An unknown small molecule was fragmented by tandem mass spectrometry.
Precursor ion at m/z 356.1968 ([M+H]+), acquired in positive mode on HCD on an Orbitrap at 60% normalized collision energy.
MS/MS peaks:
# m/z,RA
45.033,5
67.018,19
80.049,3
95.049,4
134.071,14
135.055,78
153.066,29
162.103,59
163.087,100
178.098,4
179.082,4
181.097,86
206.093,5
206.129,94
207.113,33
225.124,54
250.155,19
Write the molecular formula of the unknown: C20H25N3O3. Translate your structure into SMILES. CCn1nc(C(=O)N2CCOc3ccccc3C2)c2c1C(C)OC(C)C2.
